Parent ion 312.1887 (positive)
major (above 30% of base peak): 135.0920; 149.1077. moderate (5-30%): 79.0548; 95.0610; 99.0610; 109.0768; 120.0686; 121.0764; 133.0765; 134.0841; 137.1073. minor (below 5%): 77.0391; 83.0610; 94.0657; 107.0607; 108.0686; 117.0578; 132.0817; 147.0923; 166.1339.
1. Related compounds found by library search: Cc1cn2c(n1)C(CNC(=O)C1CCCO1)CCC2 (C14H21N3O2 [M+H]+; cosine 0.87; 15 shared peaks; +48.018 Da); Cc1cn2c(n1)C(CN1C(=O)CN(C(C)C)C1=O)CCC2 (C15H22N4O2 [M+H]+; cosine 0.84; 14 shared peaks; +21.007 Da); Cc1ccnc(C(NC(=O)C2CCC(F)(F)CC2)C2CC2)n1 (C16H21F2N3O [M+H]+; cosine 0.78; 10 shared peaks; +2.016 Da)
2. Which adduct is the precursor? [M+H]+
3. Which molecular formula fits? C16H23F2N3O
4. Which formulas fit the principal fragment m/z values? 149.1077 C9H13N2+; 137.1073 C8H13N2+; 135.0920 C8H11N2+; 134.0841 C8H10N2+; 133.0765 C8H9N2+; 121.0764 C7H9N2+; 120.0686 C7H8N2+; 99.0610 C6H8F+
5. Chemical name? 3,3-difluoro-N-({2-methyl-5H,6H,7H,8H-imidazo[1,2-a]pyridin-8-yl}methyl)cyclohexane-1-carboxamide
6. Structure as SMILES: Cc1cn2c(n1)C(CNC(=O)C1CCCC(F)(F)C1)CCC2
7. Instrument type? Bruker timsTOF Pro 2
8. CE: 60 eV
9. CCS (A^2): 172.9
